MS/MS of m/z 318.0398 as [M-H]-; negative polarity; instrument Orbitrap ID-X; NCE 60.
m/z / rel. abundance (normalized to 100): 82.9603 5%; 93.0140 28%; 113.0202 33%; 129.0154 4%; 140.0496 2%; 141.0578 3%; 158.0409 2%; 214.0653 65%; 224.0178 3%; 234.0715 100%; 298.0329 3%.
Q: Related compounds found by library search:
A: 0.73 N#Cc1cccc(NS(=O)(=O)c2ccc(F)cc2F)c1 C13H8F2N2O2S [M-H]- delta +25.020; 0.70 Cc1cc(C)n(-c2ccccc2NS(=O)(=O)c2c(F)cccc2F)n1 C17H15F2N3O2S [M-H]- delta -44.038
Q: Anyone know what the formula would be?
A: C16H11F2NO2S
Q: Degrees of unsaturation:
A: 11
Q: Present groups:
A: aniline nitrogen, sulfonamide, benzene ring, aryl fluoride
Q: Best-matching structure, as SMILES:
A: c1cc(F)c(S(=O)(=O)Nc2ccc3ccccc3c2)c(F)c1
